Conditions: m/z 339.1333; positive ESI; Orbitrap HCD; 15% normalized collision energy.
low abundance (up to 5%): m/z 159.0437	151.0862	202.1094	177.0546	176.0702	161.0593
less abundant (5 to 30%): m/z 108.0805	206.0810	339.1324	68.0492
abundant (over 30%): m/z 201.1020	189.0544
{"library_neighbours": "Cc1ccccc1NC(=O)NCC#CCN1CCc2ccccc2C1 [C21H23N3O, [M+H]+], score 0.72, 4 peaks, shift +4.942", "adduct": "[M+H]+", "formula": "C19H18N2O4", "fragments": "206.0810 C11H12NO3+; 201.1020 C12H13N2O+; 189.0544 C11H9O3+; 159.0437 C10H7O2+; 151.0862 C8H11N2O+; 108.0805 C7H10N+; 68.0492 C4H6N+", "rdbe": "12", "smiles": "c1cccc(C)c1NC(=O)NCC#CCOc1ccc2c(c1)OCO2"}
